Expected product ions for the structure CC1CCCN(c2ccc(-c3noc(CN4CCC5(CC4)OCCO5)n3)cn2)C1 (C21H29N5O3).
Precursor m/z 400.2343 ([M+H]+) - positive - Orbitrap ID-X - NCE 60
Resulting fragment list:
Tall (>30%)	55.054 132.056 156.102 202.134
Medium (5-30%)	83.085 99.044 120.056 128.070 200.118 245.140
Short (<5%)	229.145
